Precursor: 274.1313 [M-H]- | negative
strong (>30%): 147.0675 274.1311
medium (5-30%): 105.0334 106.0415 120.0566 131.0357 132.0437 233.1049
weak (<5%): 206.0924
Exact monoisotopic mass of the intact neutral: 275.1382. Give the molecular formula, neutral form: C13H17N5O2. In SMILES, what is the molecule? c1c(-c2n[nH]cc2C(=O)NC2CCOCC2)cnn1C. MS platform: Bruker timsTOF Pro 2. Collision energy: stepped 20/40/60 eV. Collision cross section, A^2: 172.4.
